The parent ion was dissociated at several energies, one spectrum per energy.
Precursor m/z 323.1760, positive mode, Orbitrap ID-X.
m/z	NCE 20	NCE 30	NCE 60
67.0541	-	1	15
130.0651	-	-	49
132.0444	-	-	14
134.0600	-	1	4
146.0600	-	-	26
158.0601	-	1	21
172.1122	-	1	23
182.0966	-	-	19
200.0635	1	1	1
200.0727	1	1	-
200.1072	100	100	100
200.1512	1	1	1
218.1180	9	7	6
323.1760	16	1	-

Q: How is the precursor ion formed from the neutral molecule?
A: [M+H]+
Q: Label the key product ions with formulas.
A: 200.1072 C13H14NO+, 182.0966 C13H12N+, 172.1122 C12H14N+, 158.0601 C10H8NO+, 146.0600 C9H8NO+, 132.0444 C8H6NO+, 130.0651 C9H8N+, 67.0541 C5H7+
Q: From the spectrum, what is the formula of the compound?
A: C20H22N2O2
Q: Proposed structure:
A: COc1ccccc1NC(=O)c1ccccc1N=C1CCCCC1
